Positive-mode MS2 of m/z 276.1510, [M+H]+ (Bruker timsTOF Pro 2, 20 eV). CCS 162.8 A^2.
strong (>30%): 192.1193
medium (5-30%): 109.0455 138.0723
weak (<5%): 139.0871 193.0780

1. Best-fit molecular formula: C15H18FN3O
2. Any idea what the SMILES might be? Cc1nnc(CN(Cc2ccc(F)cc2)CC2CC2)o1
3. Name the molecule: (cyclopropylmethyl)[(4-fluorophenyl)methyl][(5-methyl-1,3,4-oxadiazol-2-yl)methyl]amine
